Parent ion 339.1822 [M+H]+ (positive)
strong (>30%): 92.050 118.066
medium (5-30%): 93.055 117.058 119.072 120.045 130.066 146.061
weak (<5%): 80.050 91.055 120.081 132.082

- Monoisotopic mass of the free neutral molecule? 338.1743
- Formula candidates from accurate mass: C19H22N4O2 (+1.9 ppm), C16H26ClF3N2 (+3.7 ppm), C16H32ClO3P (-8.4 ppm); 39 CHNOPSFCl formulas within 10 ppm
- Predicted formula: C19H22N4O2
- Product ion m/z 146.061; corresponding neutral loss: C10H15N3O
- What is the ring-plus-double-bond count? 11
- Structure, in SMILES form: CCN1C(=O)CC(CNC(=O)c2cncc(C)c2)C1c1cccnc1
- Instrument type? Bruker timsTOF Pro 2
- Which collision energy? 60 eV
- CCS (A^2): 189.6
